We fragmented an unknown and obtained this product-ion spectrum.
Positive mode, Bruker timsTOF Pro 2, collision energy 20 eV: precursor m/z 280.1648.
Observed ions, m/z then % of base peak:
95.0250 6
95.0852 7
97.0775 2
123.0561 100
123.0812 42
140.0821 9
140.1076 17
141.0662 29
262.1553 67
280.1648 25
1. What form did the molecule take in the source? [M+H]+
2. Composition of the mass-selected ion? C14H22N3O3+
3. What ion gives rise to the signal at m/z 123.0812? C8H11O+
4. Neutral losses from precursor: H2O (water) to 262.1553
5. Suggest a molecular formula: C14H21N3O3
6. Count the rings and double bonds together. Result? 6
7. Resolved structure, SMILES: CCn1cc(C(=O)NC2CCCCCC2C(=O)O)cn1
8. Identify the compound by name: 2-(1-ethyl-1H-pyrazole-4-amido)cycloheptane-1-carboxylic acid
